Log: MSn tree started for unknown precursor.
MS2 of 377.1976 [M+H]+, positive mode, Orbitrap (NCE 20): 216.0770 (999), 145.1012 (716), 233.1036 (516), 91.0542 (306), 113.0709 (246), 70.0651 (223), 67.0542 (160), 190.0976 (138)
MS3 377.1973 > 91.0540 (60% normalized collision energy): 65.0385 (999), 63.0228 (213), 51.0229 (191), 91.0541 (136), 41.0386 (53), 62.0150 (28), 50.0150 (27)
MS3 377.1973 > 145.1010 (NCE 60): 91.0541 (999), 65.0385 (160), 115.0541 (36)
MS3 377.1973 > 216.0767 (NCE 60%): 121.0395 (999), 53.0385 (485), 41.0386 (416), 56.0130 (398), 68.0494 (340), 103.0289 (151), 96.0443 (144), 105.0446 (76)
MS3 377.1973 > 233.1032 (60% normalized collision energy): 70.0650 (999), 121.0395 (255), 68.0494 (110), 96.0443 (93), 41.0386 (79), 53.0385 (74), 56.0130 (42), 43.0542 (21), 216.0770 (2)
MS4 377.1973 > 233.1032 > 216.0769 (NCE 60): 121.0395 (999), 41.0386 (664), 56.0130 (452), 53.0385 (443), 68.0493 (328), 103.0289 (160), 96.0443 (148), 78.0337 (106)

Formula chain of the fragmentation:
C22H25N4O2+ -(C15H18N4O2)-> C7H7+
C22H25N4O2+ -(C11H12N4O2)-> C11H13+
C22H25N4O2+ -(C11H15N)-> C11H10N3O2+
C22H25N4O2+ -(C11H12)-> C11H13N4O2+ -(H3N)-> C11H10N3O2+
What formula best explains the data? C22H24N4O2
Structure, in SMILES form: N#Cc1ccc(OC2CCN(C(=O)NC(c3ccccc3)C3CCC3)C2)nc1
